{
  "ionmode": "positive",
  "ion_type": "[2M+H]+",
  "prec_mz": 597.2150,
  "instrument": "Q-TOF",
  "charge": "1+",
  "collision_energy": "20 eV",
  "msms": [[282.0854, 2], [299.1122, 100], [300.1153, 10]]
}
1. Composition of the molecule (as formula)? C13H13F3N4O
2. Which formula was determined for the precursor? C26H27F6N8O2+
3. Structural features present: lactam, nitrile, pyridine, trifluoromethyl
4. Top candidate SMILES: CC1NC(=O)CCC1Nc1ccc(C(F)(F)F)c(C#N)n1
